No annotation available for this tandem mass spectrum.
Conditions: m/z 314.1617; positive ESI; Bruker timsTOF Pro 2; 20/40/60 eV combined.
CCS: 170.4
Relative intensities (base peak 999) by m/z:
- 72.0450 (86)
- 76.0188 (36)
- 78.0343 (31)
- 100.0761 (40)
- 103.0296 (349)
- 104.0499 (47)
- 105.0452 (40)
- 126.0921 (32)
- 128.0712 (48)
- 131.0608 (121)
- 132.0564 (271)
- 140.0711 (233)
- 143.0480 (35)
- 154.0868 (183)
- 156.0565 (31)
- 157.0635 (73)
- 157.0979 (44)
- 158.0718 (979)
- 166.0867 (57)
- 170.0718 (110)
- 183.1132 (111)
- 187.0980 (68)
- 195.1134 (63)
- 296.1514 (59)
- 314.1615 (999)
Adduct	[M+H]+
Precursor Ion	C16H20N5O2+
Fragments	158.0718 C9H8N3+; 132.0564 C7H6N3+; 103.0296 C6H3N2+
Formula	C16H19N5O2
Smiles	CN(C)C(=O)C1CC(=O)N(C2CN(c3cccc(C#N)n3)C2)C1
